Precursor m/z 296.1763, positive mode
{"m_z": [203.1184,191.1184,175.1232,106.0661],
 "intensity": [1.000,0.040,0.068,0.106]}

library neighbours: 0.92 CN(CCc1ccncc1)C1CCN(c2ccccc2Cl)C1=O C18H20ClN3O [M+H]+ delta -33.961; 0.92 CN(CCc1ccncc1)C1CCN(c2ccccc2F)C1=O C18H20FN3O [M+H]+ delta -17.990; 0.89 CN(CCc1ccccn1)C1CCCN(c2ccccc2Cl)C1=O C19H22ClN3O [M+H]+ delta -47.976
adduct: [M+H]+
neutral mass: 295.1685
formula: C18H21N3O
fragments: 203.1184 C12H15N2O+, 191.1184 C11H15N2O+, 175.1232 C11H15N2+, 106.0661 C7H8N+
groups: lactam, tertiary amine, benzene ring, pyridine
smiles: CN(CCc1ccncc1)C1CCN(c2ccccc2)C1=O
name: 3-{methyl[2-(pyridin-4-yl)ethyl]amino}-1-phenylpyrrolidin-2-one
instrument: Bruker timsTOF Pro 2
collision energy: 20 eV
ccs: 166.0
